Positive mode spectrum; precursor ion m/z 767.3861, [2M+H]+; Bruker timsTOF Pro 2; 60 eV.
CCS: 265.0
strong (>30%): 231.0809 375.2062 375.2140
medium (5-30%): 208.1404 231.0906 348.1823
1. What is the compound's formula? C18H29N3O4S
2. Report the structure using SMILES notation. CC1CCCC(NC(=O)NCCOc2ccc(NS(C)(=O)=O)cc2)CC1
